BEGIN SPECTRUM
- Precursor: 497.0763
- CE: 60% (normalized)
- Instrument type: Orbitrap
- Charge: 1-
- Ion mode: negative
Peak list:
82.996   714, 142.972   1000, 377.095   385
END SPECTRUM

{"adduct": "[M-H]-", "neutral_mass": "498.0839", "candidate_formulas": "C25H23ClN2O3S2 (-0.6 ppm), C26H18F4N2S2 (-2.4 ppm), C22H21ClF6O2S (-3.9 ppm); 283 CHNOPSFCl formulas within 5 ppm", "formula": "C25H23ClN2O3S2", "fragments": "142.972 C6H4ClS-; 82.996 C4H3S-", "class": "Oxazinanes / Morpholines", "smiles": "c1sccc1C1(c2ccc(N3CCOCC3)cc2)CC(O)=C(Sc2ccccc2Cl)C(=O)N1", "name": "GNE-140"}
